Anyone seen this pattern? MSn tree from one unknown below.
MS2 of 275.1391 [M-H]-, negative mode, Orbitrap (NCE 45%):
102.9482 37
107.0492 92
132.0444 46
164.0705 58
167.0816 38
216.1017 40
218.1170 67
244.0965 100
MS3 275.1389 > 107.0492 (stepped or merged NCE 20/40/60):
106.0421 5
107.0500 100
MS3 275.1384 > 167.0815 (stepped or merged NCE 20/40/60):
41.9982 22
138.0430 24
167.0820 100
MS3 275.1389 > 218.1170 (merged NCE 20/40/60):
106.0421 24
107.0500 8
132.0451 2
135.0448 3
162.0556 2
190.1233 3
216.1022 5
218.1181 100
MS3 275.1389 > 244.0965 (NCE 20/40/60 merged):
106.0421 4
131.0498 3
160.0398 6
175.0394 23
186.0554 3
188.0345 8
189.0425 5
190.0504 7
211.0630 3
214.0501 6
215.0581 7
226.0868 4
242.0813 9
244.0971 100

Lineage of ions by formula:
C15H19N2O3- -(C7H8O)-> C8H11N2O2-
C15H19N2O3- -(C2H3NO)-> C13H16NO2-
C15H19N2O3- -(CH5N)-> C14H14NO3-
formula	C15H20N2O3
name	1-(3-hydroxy-4-methylbenzoyl)-N-methylpiperidine-2-carboxamide
smiles	CNC(=O)C1CCCCN1C(=O)c1ccc(C)c(O)c1
